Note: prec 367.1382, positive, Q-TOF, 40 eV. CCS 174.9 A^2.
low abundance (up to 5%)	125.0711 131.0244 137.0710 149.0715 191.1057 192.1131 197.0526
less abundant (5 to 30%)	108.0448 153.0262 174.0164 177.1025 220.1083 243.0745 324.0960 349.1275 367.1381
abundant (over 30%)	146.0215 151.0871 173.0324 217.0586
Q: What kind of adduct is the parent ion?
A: [M+H]+
Q: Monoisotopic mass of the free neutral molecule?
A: 366.1304
Q: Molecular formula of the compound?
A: C17H17F3N4O2
Q: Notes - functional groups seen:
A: amide; methoxy; pyridine; piperazine; trifluoromethyl
Q: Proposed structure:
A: COc1ccnc(N2CCN(C(=O)c3ncccc3C(F)(F)F)CC2)c1
